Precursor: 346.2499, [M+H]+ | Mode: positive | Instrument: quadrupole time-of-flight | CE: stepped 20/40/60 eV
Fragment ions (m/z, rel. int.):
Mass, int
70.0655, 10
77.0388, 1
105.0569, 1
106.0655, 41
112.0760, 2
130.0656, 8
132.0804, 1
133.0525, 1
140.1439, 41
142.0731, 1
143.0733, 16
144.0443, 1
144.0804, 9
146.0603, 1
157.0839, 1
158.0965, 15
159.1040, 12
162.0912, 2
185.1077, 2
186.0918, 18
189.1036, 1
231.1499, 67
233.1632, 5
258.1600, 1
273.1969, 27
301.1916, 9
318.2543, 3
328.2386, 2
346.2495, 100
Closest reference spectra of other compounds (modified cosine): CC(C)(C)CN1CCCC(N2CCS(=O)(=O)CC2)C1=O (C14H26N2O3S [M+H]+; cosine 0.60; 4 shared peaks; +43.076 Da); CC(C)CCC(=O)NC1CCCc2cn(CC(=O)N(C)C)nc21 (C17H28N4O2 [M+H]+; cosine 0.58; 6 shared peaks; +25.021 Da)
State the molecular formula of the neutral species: C20H31N3O2
Please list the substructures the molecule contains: amide; lactam; aniline nitrogen; benzene ring
Compound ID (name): 2-(4-{[1-(2,2-dimethylpropyl)-2-oxopiperidin-3-yl]amino}phenyl)-N,N-dimethylacetamide
SMILES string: N(C)(C)C(=O)Cc1ccc(NC2CCCN(CC(C)(C)C)C2=O)cc1
